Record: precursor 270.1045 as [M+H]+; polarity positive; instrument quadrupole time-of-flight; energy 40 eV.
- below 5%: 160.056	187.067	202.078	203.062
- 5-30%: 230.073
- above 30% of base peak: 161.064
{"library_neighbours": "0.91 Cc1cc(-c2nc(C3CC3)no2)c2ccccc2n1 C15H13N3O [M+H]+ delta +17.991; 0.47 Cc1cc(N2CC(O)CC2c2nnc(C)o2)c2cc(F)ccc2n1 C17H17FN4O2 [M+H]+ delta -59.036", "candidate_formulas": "C12H13F2N3O2 (-1.3 ppm), C15H12FN3O (+2.9 ppm), C10H21ClNO3P (+9.2 ppm), C10H15N5O2S (+9.6 ppm); 21 CHNOPSFCl formulas within 10 ppm", "formula": "C15H12FN3O", "precursor_ion": "C15H13FN3O+", "groups": "benzene ring; pyridine; aryl fluoride", "smiles": "Cc1cc(-c2nc(C3CC3)no2)c2ccc(F)cc2n1"}
